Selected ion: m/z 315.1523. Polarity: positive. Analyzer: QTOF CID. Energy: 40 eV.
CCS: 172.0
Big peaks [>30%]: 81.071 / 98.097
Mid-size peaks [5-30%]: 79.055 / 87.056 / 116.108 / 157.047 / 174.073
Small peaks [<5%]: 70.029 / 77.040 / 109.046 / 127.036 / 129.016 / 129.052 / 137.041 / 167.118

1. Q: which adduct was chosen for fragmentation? [M+H]+
2. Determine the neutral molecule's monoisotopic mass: 314.1442
3. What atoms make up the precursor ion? C15H21F2N2O3+
4. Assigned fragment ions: 174.073 C8H10F2NO+; 98.097 C6H12N+; 81.071 C6H9+
5. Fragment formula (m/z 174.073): C8H10F2NO+
6. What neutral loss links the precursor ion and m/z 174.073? C7H11NO2
7. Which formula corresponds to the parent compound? C15H20F2N2O3
8. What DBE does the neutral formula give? 6
9. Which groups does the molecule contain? alcohol, urea, benzene ring, aryl fluoride
10. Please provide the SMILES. O=C(NCCOc1ccc(F)cc1F)NCC1CCCC1O
11. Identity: 1-[2-(2,4-difluorophenoxy)ethyl]-3-[(2-hydroxycyclopentyl)methyl]urea
